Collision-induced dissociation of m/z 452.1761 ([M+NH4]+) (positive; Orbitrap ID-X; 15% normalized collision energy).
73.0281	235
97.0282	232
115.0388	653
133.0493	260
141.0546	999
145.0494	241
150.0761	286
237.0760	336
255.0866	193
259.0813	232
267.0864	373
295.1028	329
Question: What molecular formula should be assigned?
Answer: C18H26O12
Question: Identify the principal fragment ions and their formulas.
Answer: 295.1028 C11H19O9+; 267.0864 C13H15O6+; 237.0760 C12H13O5+; 141.0546 C7H9O3+; 115.0388 C5H7O3+
Question: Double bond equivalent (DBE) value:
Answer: 6
Question: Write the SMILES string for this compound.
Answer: COc1cc(OC2OC(COC3OCC(O)C(O)C3O)C(O)C(O)C2O)ccc1O
Question: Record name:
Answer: 2-(4-Hydroxy-3-methoxyphenoxy)-6-[(3,4,5-trihydroxyoxan-2-yl)oxymethyl]oxane-3,4,5-triol
Question: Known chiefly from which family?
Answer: Asteraceae
